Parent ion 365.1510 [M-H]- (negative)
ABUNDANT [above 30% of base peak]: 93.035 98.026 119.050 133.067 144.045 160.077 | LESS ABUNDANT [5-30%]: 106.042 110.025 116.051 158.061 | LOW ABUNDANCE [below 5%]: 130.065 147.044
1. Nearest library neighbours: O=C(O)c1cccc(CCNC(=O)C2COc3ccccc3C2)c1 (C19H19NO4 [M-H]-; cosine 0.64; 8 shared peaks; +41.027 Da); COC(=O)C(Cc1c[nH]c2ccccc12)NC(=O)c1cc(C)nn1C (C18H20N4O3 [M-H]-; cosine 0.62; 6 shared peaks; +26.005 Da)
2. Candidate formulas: C14H27F4O4P (-0.1 ppm), C21H22N2O4 (+0.9 ppm), C22H18N6 (-2.8 ppm), C14H24F6N2S (+5.0 ppm), C11H25F3N4O4S (+9.3 ppm); 81 CHNOPSFCl formulas within 10 ppm
3. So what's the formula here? C21H22N2O4
4. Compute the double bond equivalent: 12
5. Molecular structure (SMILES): COC(=O)C(Cc1c[nH]c2ccccc12)NC(=O)CCc1ccccc1O
6. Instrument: Bruker timsTOF Pro 2
7. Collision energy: 60 eV
8. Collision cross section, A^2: 185.8
